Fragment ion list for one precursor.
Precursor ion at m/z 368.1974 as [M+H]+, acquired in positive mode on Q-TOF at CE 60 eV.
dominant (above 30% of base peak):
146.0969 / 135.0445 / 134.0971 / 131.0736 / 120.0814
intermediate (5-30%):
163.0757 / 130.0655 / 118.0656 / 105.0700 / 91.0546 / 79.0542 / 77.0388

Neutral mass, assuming [M+H]+: 368.1974 - 1.0073 = 367.1901 Da.
48 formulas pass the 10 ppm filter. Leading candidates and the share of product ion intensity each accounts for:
C21H25N3O3 +1.4 ppm, 100%
C18H26FN3O4 -1.7 ppm, 100%
C19H30NO4P -3.1 ppm, 100%
C20H30ClNO3 -3.5 ppm, 100%
C16H26ClN7O +3.8 ppm, 100%
Equal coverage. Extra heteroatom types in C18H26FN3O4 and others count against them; C21H25N3O3 stands (+1.4 ppm, RDBE 11).
Breaking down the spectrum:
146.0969 C10H12N+, loss of C11H14N2O3
135.0445 C8H7O2+, loss of C13H19N3O
134.0971 C9H12N+, loss of C12H14N2O3
131.0736 C9H9N+, loss of C12H17N2O3
120.0814 C8H10N+, loss of C13H16N2O3
91.0546 C7H7+, loss of C14H19N3O3; benzyl/tropylium
77.0388 C6H5+, loss of C15H21N3O3; phenyl
Bond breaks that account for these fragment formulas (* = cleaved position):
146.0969 *CCN(C)c1ccccc1C*
91.0546 *Cc1ccccc1*
77.0388 *c1ccccc1*
Correct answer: CN1CCN(C(=O)NCc2cccc3c2OCCCO3)Cc2ccccc21 with formula C21H25N3O3
